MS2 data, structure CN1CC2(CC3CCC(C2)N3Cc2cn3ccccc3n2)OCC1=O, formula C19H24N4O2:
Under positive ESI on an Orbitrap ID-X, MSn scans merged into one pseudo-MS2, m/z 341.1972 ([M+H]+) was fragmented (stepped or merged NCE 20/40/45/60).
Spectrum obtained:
51.023 49 C4H3+
78.034 81 C5H4N+
96.044 178 C5H6NO+
105.045 284
131.060 999 C8H7N2+
341.197 885 C19H25N4O2+
